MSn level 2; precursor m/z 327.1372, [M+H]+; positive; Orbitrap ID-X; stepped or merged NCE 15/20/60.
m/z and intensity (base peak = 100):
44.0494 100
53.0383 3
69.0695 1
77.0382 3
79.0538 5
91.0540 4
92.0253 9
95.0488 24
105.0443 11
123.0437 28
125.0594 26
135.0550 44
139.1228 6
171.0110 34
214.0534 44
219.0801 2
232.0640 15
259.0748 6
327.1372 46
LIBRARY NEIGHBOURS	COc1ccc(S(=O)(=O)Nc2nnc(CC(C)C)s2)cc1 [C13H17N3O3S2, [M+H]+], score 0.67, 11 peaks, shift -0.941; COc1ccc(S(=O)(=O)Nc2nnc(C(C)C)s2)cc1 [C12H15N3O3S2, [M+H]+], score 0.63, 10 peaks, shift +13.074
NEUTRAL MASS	326.1300
FORMULA	C15H22N2O4S
DIAGNOSTIC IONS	77.0382 = phenyl
SMILES	COc1ccc(S(=O)(=O)N(C)CC(=O)NC2CCCC2)cc1
NAME	N-cyclopentyl-2-[[(4-methoxyphenyl)sulfonyl](methyl)amino]acetamide
